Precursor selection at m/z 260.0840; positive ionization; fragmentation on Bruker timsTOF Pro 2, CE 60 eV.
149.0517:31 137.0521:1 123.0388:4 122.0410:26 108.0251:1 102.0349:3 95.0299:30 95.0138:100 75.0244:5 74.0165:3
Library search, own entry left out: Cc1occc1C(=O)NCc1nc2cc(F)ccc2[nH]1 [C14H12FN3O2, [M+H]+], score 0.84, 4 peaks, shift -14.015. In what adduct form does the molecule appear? [M+H]+. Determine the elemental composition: C13H10FN3O2. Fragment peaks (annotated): 149.0517 C8H6FN2+, 95.0138 C5H3O2+. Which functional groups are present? amide; benzene ring; furan; imidazole; aryl fluoride. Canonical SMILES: O=C(NCc1nc2cc(F)ccc2[nH]1)c1ccoc1.
